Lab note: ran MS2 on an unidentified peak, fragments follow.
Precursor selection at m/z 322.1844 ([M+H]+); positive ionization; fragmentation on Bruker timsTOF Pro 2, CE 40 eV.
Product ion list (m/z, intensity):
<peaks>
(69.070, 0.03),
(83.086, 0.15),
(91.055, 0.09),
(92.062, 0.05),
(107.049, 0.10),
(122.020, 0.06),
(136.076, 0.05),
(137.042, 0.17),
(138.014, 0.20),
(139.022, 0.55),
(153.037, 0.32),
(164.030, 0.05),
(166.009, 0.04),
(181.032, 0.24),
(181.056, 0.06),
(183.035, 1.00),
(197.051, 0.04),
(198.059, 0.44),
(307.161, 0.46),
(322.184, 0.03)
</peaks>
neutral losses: CH3 (a methyl radical) to 307.161
formula: C18H27NO2S
groups: amide; benzene ring
smiles: CS(=O)c1ccc(CC(=O)NCC2(C)CCCCCC2)cc1
